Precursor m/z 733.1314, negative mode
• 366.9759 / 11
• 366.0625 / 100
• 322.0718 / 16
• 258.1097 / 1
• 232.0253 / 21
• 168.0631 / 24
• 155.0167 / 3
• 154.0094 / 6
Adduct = [2M-H]-
Neutral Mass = 367.0690
Formula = C17H15F2NO4S
Fragments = 322.0718 C16H14F2NO2S-; 168.0631 C9H8F2N-
Groups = carboxylic acid; aniline nitrogen; sulfonamide; benzene ring; aryl fluoride
Smiles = Cc1ccc(S(=O)(=O)N2CCCc3c(F)cc(F)cc32)cc1C(=O)O
Instrument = Bruker timsTOF Pro 2
Collision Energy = stepped 20/40/60 eV
Ccs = 245.6
